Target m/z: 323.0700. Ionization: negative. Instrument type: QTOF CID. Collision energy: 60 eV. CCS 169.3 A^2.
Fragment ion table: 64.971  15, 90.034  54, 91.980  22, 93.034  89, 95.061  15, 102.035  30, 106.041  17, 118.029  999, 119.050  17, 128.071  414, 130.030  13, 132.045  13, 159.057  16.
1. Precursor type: [M-H]-
2. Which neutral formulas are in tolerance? C9H14ClF5N4O (-1.1 ppm), C14H16N2O5S (-2.2 ppm), C18H16N2S2 (+5.5 ppm), C9H20Cl2F2N4S (+5.9 ppm); 82 CHNOPSFCl formulas within 10 ppm
3. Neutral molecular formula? C14H16N2O5S
4. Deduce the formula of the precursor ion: C14H15N2O5S-
5. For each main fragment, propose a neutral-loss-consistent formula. 128.071 C6H10NO2-; 118.029 C7H4NO-; 102.035 C7H4N-; 93.034 C6H5O-; 90.034 C6H4N-
6. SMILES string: CC1CN(S(=O)(=O)Cc2noc3ccccc23)CC1C(=O)O
